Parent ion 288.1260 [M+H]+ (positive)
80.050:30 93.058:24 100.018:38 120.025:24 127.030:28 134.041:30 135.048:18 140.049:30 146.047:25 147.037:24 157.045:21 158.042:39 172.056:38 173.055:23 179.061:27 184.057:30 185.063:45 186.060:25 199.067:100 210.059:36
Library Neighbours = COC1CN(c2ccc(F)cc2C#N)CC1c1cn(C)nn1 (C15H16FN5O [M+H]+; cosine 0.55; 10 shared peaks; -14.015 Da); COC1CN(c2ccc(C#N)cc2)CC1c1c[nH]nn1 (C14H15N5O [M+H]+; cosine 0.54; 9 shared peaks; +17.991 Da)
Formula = C14H14FN5O
Groups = methoxy; aniline nitrogen; nitrile; benzene ring; pyrrolidine; aryl fluoride
Smiles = COC1CN(c2cccc(F)c2C#N)CC1c1c[nH]nn1
Instrument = Bruker timsTOF Pro 2
Collision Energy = 60 eV
Ccs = 161.1
